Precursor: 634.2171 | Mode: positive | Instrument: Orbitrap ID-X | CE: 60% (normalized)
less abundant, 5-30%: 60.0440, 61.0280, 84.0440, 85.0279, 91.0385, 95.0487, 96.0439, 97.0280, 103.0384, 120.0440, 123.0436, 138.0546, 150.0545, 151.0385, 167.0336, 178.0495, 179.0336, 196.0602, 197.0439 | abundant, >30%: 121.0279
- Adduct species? [M+H]+
- Neutral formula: C23H39NO19
- What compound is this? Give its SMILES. CC(=O)NC1C(O)CC(OC2C(O)C(CO)OC(OC(C(O)CO)C(O)C(O)C=O)C2O)(C(=O)O)OC1C(O)C(O)CO
- Which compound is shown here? 3'-Sialyllactose
